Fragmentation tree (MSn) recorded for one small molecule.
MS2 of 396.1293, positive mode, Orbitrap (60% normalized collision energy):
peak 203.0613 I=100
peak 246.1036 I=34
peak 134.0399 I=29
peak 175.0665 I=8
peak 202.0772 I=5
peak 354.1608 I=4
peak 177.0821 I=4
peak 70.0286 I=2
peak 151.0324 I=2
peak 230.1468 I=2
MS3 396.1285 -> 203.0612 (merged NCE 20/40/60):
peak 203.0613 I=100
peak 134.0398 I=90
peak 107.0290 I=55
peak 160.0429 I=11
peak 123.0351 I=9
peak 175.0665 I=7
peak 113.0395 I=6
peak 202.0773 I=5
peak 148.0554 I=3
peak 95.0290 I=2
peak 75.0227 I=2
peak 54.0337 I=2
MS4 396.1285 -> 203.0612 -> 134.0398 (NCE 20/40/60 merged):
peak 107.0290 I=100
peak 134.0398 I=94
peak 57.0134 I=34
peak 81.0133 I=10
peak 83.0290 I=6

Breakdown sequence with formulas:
C20H19FN5OS+ -(C9H11N3S)-> C11H8FN2O+
1. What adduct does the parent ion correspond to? [M+H]+
2. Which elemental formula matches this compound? C20H18FN5OS
3. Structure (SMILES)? n1(CCNC(=O)c2cc(-c3ccc(F)cc3)nn2C)ccc(-c2ccsc2)n1
